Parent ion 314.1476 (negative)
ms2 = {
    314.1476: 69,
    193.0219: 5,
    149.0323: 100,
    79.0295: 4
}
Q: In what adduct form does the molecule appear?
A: [M-H]-
Q: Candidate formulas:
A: C18H19F2N3 (+0.5 ppm), C15H20F3N3O (-3.1 ppm), C11H26ClN3O5 (-3.9 ppm); 14 CHNOPSFCl formulas within 5 ppm
Q: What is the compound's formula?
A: C15H20F3N3O
Q: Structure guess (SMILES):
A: CC(NC(=O)c1cc(C(F)(F)F)nn1C)C1CC2CCC1C2
Q: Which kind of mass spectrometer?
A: Orbitrap ID-X
Q: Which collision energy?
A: 20% (normalized)
